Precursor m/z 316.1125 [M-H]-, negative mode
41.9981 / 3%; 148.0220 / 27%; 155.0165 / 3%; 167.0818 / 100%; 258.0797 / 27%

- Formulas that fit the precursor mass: C16H19N3O2S (-0.1 ppm), C10H18F3N3O5 (-0.2 ppm), C15H21ClFNO3 (+1.2 ppm), C13H23ClF3NS (+1.9 ppm), C8H23N5O4S2 (+2.0 ppm); 24 CHNOPSFCl formulas within 5 ppm
- Which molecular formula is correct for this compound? C16H19N3O2S
- Which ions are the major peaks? 167.0818 C8H11N2O2-; 148.0220 C8H6NS-; 41.9981 CNO-
- Structure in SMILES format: NC(=O)C1CCCCC1NC(=O)Cc1nsc2ccccc12
- MS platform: Orbitrap ID-X
- Collision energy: 30% (normalized)
